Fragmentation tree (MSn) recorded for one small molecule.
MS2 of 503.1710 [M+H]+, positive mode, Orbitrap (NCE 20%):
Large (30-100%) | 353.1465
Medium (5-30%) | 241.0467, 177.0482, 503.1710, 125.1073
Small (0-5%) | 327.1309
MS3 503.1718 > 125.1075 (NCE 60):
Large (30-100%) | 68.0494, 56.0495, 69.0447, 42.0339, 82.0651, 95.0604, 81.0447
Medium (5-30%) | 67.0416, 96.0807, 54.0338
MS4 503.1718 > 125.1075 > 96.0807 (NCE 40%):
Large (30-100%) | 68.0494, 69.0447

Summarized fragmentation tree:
C23H31N6OS3+ -(C16H18N4OS3)-> C7H13N2+ -(CH3N)-> C6H10N+
Formula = C23H30N6OS3
Smiles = CSc1cc(C)nc(SC)c1NC(=O)CN1CCN(CCSc2nc3ccccc3[nH]2)CC1
